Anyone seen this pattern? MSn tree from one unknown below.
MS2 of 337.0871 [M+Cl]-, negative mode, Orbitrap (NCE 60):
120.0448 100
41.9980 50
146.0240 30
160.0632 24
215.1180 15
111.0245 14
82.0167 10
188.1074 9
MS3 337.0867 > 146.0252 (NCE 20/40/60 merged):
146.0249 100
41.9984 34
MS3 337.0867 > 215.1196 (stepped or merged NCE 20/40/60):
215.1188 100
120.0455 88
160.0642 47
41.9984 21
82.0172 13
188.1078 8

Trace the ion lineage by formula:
C15H15ClFN4O2- -(C7H11ClFN3)-> C8H4NO2-
{"formula": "C15H15FN4O2", "smiles": "O=C(COc1ccc(F)cc1)NC1CN(c2cnccn2)C1"}
